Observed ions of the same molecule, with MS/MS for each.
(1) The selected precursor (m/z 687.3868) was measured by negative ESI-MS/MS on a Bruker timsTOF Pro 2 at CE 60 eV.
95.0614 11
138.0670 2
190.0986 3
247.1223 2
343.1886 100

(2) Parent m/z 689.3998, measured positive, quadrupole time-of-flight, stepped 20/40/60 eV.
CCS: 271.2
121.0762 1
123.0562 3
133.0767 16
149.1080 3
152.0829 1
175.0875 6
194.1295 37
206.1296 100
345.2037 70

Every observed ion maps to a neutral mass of 344.1970 from 687.3868 as [2M-H]-; 344.1963 from 689.3998 as [2M+H]+.
What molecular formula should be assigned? C17H24N6O2. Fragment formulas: from the [2M-H]- precursor, 343.1886 C17H23N6O2-; 95.0614 C5H7N2-. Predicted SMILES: Cc1[nH]nc(C(=O)NCC2CCC(=O)N(C)C2c2cnn(C)c2)c1C.
